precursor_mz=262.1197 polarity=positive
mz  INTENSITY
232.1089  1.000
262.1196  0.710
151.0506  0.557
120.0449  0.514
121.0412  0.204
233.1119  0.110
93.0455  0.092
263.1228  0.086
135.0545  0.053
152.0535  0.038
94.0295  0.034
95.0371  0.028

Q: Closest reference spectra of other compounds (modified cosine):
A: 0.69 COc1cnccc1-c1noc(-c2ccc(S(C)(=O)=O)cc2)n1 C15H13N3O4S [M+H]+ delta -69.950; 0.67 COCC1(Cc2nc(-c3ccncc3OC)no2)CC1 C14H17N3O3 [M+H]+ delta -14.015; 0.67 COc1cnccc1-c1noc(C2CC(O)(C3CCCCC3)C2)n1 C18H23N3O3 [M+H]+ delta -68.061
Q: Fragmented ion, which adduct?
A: [M+H]+
Q: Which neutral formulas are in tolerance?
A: C8H18F3N3OS (+0.6 ppm), C11H20NO4P (-2.2 ppm), C13H15N3O3 (+4.1 ppm); 16 CHNOPSFCl formulas within 10 ppm
Q: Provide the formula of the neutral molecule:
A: C13H15N3O3
Q: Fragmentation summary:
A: 232.1089 C12H14N3O2+; 151.0506 C7H7N2O2+; 135.0545 C7H7N2O+; 121.0412 C6H5N2O+; 120.0449 C7H6NO+; 94.0295 C5H4NO+; 93.0455 C5H5N2+
Q: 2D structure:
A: CCC1(c2nc(-c3ccncc3OC)no2)COC1
Q: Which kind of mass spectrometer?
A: Bruker timsTOF Pro 2
Q: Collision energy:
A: 20/40/60 eV combined
